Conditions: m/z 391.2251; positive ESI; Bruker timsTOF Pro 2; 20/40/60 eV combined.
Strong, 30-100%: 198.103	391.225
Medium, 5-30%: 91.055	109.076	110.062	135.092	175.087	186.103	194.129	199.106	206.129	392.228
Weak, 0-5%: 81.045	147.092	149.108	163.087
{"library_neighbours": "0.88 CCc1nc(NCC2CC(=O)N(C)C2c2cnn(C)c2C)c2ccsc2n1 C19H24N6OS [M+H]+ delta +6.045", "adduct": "[M+H]+", "formula": "C22H26N6O", "precursor_ion": "C22H27N6O+", "fragments": "206.129 C11H16N3O+, 198.103 C12H12N3+, 194.129 C10H16N3O+, 135.092 C8H11N2+, 91.055 C7H7+", "diagnostic_ions": "91.055 = benzyl/tropylium", "smiles": "c1(NCC2CC(=O)N(C)C2c2cnn(C)c2C)ccnc(Cc2ccccc2)n1"}
